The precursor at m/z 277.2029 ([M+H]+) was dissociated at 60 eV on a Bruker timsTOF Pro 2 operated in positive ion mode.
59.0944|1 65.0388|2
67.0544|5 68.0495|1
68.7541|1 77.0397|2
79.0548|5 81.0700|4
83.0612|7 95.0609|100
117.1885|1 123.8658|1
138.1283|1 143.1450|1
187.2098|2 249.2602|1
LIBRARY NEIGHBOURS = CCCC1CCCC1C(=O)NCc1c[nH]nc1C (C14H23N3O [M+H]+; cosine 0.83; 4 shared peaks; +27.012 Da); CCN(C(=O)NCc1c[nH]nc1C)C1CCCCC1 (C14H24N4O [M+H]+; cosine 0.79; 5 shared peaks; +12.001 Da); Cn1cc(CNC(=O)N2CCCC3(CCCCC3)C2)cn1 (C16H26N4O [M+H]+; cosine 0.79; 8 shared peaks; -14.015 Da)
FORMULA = C15H24N4O
SMILES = CN(Cc1ccn(C)n1)C(=O)NC(C1CCC1)C1CC1
